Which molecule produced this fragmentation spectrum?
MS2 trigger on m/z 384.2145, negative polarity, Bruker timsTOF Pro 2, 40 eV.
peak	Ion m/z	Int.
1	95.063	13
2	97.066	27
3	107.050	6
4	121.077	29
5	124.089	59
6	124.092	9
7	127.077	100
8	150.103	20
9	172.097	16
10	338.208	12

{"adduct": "[M+HCOO]-", "formula": "C17H29N3O4", "smiles": "COCCn1nc(C)c(CNC(=O)C(C)(O)C2CCOCC2)c1C"}
